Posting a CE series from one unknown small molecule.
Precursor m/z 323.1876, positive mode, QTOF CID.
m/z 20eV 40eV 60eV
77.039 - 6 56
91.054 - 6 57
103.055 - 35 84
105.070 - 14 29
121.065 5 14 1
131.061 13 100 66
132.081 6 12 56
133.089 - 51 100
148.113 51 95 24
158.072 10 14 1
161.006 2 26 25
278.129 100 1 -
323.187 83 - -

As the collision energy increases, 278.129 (C17H16N3O+) gives way to 133.089 (C9H11N+) as the dominant ion.
By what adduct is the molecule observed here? [M+H]+
Which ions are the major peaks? 278.129 C17H16N3O+, 158.072 C9H8N3+, 148.113 C10H14N+, 133.089 C9H11N+, 132.081 C9H10N+, 131.061 C8H7N2+, 105.070 C8H9+, 103.055 C8H7+
Write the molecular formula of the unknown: C19H22N4O
Connectivity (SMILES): CN(C)CC(NC(=O)Cn1ncc2ccccc21)c1ccccc1
